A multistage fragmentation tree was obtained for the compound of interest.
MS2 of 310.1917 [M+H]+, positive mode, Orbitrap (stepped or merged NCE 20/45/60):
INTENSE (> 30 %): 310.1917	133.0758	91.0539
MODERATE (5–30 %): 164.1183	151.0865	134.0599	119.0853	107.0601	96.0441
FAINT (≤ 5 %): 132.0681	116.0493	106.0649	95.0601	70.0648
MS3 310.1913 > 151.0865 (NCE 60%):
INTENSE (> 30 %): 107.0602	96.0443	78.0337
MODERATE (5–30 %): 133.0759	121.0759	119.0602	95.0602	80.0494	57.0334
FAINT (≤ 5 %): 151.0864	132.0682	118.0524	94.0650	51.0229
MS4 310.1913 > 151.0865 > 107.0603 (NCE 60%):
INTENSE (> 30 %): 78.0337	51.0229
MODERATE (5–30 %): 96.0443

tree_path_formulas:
C19H24N3O+ -(C11H13N)-> C8H11N2O+ -(C2H4O)-> C6H7N2+
Composition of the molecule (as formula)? C19H23N3O
Predicted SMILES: CCC(C(=O)N(C)C1CN(c2ccccn2)C1)c1ccccc1
